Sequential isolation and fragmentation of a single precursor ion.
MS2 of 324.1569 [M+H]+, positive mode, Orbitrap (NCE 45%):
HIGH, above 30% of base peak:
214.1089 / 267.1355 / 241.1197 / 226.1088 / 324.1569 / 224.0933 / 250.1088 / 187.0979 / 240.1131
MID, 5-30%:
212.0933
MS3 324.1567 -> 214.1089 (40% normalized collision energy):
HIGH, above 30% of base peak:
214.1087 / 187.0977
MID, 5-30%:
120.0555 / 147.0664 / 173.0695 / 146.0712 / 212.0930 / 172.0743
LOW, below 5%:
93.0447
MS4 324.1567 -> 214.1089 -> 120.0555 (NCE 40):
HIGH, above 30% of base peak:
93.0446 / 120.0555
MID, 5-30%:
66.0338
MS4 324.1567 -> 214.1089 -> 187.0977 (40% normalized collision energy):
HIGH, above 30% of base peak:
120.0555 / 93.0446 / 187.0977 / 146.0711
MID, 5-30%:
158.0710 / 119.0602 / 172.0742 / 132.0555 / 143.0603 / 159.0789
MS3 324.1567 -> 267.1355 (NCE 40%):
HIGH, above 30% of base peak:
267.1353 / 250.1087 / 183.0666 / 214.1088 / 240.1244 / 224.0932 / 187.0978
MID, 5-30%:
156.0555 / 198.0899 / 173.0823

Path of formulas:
C16H18N7O+ -(C2H3NO)-> C14H15N6+
Formula	C16H17N7O
Smiles	O=C1NCCC1n1cc(Nc2nccn3nc(C4CC4)cc23)cn1
